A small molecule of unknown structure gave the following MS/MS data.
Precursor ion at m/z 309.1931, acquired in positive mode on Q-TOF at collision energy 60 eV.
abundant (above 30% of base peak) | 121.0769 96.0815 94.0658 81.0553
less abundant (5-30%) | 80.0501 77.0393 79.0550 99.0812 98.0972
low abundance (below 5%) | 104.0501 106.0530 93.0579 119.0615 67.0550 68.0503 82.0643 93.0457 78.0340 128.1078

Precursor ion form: [M+H]+
Proposed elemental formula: C15H24N4O3
Elucidated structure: COCC1(O)CCN(C(=O)NC2CCc3cn[nH]c3C2)CC1
